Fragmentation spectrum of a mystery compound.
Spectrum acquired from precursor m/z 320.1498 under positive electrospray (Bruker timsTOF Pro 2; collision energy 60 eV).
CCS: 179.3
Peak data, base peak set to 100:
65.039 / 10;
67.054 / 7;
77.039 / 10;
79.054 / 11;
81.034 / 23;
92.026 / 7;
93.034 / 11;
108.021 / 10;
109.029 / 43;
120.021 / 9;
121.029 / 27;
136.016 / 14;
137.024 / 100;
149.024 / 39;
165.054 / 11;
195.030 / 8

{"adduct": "[M+H]+", "neutral_mass": "319.1420", "precursor_ion": "C17H22NO5+", "fragments": "149.024 C8H5O3+, 137.024 C7H5O3+, 136.016 C7H4O3+, 121.029 C7H5O2+, 81.034 C5H5O+", "diagnostic_ions": "77.039 = phenyl", "formula": "C17H21NO5", "rdbe": "8", "groups": "carboxylic acid, amide, benzene ring", "smiles": "C=C1CCN(C(=O)c2ccc(OCC(=O)O)c(OCC)c2)CC1"}
